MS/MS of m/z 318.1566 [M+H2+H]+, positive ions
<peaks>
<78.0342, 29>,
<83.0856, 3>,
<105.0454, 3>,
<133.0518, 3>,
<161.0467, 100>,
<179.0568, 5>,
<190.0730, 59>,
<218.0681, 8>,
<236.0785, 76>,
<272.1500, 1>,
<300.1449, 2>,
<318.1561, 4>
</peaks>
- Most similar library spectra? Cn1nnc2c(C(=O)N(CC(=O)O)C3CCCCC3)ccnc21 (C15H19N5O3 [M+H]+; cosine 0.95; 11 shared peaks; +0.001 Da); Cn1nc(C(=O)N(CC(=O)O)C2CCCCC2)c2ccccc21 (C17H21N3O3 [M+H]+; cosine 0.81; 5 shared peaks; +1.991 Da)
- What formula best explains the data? C15H17N5O3
- Main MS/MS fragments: 218.0681 C9H8N5O2+, 190.0730 C8H8N5O+, 161.0467 C7H5N4O+, 105.0454 C6H5N2+, 78.0342 C5H4N+
- SMILES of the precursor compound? c1coc(C(=O)NCC(=O)N2CCN(c3ncccn3)CC2)c1
- Instrument: Bruker timsTOF Pro 2
- Which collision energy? 20/40/60 eV combined
- CCS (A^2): 168.8
